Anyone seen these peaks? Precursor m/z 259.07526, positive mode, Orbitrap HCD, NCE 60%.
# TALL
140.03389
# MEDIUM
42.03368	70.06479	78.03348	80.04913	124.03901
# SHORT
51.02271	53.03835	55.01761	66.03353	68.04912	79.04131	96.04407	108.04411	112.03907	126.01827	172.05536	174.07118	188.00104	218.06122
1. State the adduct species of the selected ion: [M+H]+
2. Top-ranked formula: C10H14N2O4S
3. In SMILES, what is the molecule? Cn1cc(S(=O)(=O)N2CCCC2)cc1C(=O)O
